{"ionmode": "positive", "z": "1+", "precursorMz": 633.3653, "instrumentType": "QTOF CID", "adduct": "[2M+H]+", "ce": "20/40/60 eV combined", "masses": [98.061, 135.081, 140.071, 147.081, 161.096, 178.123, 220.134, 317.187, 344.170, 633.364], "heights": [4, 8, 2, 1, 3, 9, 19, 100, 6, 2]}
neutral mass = 316.1787
formula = C18H24N2O3
rdbe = 8
smiles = C1CC(=O)NC(CC(=O)N2CCCCc3ccc(OC)cc32)C1
name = 6-[2-(8-methoxy-2,3,4,5-tetrahydro-1H-1-benzazepin-1-yl)-2-oxoethyl]piperidin-2-one
